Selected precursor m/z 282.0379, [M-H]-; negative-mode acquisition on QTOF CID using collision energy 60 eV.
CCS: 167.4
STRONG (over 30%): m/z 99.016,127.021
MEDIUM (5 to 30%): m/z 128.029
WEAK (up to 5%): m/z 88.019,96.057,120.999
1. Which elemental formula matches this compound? C11H13N3O2S2
2. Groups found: ester; methoxy; thioether; thiophene
3. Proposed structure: CCc1nnc(SCc2cc(C(=O)OC)cs2)[nH]1
